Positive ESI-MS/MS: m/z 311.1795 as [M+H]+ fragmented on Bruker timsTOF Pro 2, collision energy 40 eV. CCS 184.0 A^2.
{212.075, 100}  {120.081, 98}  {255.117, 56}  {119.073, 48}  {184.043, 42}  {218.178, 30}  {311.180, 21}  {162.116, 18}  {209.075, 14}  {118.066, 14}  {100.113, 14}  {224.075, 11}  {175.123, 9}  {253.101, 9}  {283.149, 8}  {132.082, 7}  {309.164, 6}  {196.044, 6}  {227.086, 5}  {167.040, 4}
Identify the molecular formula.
C16H26N2O2S
Predicted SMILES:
CCS(=O)(=O)c1ccc(N2CCN(CC(C)C)CC2)cc1
